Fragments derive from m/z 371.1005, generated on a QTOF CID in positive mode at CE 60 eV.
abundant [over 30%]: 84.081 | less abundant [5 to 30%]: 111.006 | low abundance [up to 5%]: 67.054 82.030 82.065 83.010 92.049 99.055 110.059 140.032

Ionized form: [M+H]+. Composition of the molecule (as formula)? C12H17F3N4O4S. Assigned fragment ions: 140.032 C4H5F3NO+, 111.006 C3H2F3O+, 84.081 C5H10N+. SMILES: Cc1onc(N)c1S(=O)(=O)NC1CCN(C(=O)CC(F)(F)F)CC1.
